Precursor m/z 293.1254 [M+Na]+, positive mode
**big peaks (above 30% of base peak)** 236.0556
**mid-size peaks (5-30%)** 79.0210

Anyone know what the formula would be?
C16H18N2O2
Chemical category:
Quinolines and derivatives / Pyrroloquinolines
Groups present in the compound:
lactam; benzene ring; pyridine
Assigned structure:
c1(=O)c2c(n(C)c3ccccc13)C(C(C)CC)NC2=O
Compound:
Quinolactacin A
Q: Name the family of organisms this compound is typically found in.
Trichocomaceae
Which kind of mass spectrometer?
Orbitrap ID-X
Energy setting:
NCE 60
